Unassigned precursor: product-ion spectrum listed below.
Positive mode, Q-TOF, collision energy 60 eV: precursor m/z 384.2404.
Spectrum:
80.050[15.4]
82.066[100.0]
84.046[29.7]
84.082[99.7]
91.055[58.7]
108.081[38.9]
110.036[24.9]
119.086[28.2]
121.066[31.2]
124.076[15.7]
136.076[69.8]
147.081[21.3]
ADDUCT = [M+H]+
FORMULA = C21H29N5O2
SMILES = C1(Oc2ccc(C)cc2)CCN(C(=O)c2nnn(C3CCNCC3)c2C)CC1
NAME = 4-{5-methyl-4-[4-(4-methylphenoxy)piperidine-1-carbonyl]-1H-1,2,3-triazol-1-yl}piperidine
